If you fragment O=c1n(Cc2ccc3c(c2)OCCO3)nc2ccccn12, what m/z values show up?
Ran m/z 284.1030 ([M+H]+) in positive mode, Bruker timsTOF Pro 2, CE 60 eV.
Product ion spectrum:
# High (>30%)
77.0386 [C6H5+], 105.0331 [C7H5O+], 123.0448 [C7H7O2+]
# Mid (5-30%)
91.0540 [C7H7+], 93.0695 [C7H9+], 103.0550 [C8H7+], 121.0641 [C8H9O+], 131.0490 [C9H7O+], 149.0589 [C9H9O2+]
# Low (<5%)
93.0672
Collision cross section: 163.4
